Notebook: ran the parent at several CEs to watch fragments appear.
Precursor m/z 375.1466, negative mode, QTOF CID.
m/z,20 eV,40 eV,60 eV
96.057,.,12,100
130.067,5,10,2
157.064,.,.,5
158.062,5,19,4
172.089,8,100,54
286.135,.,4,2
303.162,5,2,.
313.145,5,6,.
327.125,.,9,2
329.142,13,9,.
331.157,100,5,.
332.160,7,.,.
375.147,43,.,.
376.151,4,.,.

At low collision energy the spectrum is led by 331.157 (C20H19N4O-); at high energy, 96.057 (C4H6N3-) takes over.
- Which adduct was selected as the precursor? [M-H]-
- Fragmentation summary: 331.157 C20H19N4O-, 329.142 C20H17N4O-, 172.089 C10H10N3-, 158.062 C10H8NO-, 130.067 C9H8N-, 96.057 C4H6N3-
- Proposed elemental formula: C21H20N4O3
- What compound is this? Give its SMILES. Cc1nc(C)n(-c2ccc(C(=O)N3Cc4ccccc4CC3C(=O)O)cc2)n1
